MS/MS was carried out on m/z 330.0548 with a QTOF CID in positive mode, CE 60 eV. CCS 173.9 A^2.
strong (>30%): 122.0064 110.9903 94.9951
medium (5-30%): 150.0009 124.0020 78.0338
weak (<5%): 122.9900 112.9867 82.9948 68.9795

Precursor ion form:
[M+H]+
Neutral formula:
C15H11N3O4S
Structure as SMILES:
[N+](=O)([O-])c1ccc(C)c(NC(=O)c2ncoc2-c2cccs2)c1
